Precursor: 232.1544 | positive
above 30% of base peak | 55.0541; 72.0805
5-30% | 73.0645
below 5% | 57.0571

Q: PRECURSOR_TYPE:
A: [M+H]+
Q: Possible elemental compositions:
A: C11H21NO4 (+0.3 ppm)
Q: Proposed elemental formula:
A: C11H21NO4
Q: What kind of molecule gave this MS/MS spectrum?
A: Organic acids and derivatives > Carboxylic acids and derivatives > Amino acids, peptides, and analogues
Q: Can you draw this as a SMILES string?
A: COC(=O)C(NC(=O)C(O)C(C)C)C(C)C
Q: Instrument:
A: Orbitrap ID-X
Q: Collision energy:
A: NCE 60%
